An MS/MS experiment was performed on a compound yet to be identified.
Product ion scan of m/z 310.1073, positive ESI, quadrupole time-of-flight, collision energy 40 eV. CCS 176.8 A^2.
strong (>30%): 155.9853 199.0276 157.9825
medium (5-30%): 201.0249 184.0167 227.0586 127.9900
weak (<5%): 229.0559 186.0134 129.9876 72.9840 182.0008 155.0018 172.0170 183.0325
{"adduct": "[M+H]+", "formula": "C13H16ClN5O2", "groups": "amide; pyridine; aryl chloride", "smiles": "CCOc1ncc(C(=O)NCCn2cnnc2C)cc1Cl"}
